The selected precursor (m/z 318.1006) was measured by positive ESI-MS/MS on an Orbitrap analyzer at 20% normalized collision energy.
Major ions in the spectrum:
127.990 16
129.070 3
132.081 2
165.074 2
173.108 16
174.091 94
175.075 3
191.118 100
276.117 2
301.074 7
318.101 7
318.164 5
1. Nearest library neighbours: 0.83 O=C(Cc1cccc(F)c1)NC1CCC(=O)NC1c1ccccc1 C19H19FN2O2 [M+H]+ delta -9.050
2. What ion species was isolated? [M+H]+
3. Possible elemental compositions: C16H16ClN3O2 (+0.7 ppm), C15H16N3O3P (+1.2 ppm), C9H16ClN9S (-1.5 ppm), C11H19ClF3N3S (-2.2 ppm), C12H14F3N5S (+3.5 ppm); 25 CHNOPSFCl formulas within 5 ppm
4. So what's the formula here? C16H16ClN3O2
5. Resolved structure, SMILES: O=C1CCC(NC(=O)c2cc(Cl)c[nH]2)C(c2ccccc2)N1
